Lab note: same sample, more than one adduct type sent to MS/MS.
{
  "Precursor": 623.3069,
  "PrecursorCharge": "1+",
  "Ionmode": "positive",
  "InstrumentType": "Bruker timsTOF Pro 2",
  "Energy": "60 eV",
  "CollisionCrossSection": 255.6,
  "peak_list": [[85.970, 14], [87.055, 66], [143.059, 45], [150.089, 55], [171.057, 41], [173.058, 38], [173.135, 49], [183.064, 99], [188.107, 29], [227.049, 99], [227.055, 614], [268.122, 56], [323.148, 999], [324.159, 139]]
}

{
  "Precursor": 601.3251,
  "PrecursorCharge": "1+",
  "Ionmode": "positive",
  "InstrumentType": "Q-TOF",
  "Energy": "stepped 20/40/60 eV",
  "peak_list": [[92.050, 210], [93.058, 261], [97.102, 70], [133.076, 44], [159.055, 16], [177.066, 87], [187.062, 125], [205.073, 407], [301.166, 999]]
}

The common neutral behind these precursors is 300.1588 from 623.3069 as [2M+Na]+, 300.1589 from 601.3251 as [2M+H]+.
Formula	C16H20N4O2
Fragments	from the [2M+H]+ precursor, 301.166 C16H21N4O2+; 205.073 C9H9N4O2+; 187.062 C9H7N4O+; 93.058 C6H7N+; 92.050 C6H6N+
Name	cyclohexylmethyl 1-[(pyridin-3-yl)methyl]-1H-1,2,3-triazole-4-carboxylate
Smiles	O=C(OCC1CCCCC1)c1cn(Cc2cccnc2)nn1
